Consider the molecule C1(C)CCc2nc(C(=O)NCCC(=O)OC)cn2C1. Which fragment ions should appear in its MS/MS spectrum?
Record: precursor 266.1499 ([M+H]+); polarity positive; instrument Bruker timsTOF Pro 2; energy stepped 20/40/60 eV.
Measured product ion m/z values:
163.087;100.0%, 266.150;26.1%, 121.040;17.6%, 234.123;7.9%, 107.025;7.2%, 121.077;4.8%, 192.114;4.5%, 80.037;3.9%,
180.113;3.3%, 248.140;2.6%, 93.044;2.6%
Collision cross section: 165.4
